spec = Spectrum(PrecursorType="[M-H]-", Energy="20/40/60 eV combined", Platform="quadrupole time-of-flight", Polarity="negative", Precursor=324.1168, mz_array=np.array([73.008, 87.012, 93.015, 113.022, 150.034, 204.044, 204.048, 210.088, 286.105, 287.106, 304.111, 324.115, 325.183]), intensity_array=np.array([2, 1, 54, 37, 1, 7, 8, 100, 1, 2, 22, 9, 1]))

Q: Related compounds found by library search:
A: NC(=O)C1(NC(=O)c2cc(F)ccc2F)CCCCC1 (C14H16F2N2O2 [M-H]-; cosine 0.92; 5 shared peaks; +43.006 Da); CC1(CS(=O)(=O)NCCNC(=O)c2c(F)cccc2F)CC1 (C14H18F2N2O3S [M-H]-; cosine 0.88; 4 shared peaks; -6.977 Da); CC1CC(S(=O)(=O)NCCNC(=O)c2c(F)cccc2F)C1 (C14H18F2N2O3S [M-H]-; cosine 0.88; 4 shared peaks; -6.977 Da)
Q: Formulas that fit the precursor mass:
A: C15H17F2N3O3 (+0.9 ppm), C13H19F4N3S (+1.5 ppm), C10H20F5N3OS (-2.0 ppm), C10H20FN5O4S (+6.4 ppm); 46 CHNOPSFCl formulas within 10 ppm
Q: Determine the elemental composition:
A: C15H17F2N3O3
Q: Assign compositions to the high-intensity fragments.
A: 304.111 C15H15FN3O3-; 210.088 C9H12N3O3-; 113.022 C6H3F2-; 93.015 C6H2F-
Q: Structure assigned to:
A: 2,4-difluoro-N-[4-oxo-4-(3-oxopiperazin-1-yl)butyl]benzamide
Q: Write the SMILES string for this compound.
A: O=C(NCCCC(=O)N1CCNC(=O)C1)c1ccc(F)cc1F
